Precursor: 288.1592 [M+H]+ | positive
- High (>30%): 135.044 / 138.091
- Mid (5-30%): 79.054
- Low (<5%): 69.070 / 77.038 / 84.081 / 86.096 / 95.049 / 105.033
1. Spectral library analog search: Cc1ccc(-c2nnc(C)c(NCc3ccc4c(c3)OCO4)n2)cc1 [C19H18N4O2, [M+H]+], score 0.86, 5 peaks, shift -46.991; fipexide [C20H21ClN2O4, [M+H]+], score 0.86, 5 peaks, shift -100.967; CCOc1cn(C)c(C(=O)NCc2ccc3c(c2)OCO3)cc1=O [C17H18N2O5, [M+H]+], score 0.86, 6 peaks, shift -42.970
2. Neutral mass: 287.1521
3. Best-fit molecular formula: C17H21NO3
4. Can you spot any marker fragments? 135.044 = methylenedioxybenzyl or methoxybenzoyl, 84.081 = tetrahydropyridinium (piperidine type), 77.038 = phenyl
5. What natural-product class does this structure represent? Alkaloids > Lysine alkaloids > Piperidine alkaloids
6. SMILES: O=C(C=CCCc1ccc2c(c1)OCO2)N1CCCCC1
7. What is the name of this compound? Piperanine
8. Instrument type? Orbitrap ID-X
9. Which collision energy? NCE 60
